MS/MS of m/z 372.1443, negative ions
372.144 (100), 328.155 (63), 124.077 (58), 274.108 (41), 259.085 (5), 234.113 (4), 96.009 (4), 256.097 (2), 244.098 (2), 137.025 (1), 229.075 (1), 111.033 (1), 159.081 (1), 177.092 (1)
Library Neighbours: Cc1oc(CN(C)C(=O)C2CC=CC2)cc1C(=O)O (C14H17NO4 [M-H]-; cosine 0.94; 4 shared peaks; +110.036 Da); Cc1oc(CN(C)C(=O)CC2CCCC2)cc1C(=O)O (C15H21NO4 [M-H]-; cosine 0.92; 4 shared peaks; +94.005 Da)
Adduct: [M-H]-
Neutral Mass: 373.1525
Formula: C20H23NO6
Fragments: 328.155 C19H22NO4-, 274.108 C15H16NO4-, 124.077 C7H10NO-
Neutral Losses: CO2 (carbon dioxide) to 328.155
Smiles: Cc1oc(CN(C)C(=O)CCc2ccc3c(c2)OCCCO3)cc1C(=O)O
Instrument: Bruker timsTOF Pro 2
Collision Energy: 20/40/60 eV combined
Ccs: 195.8
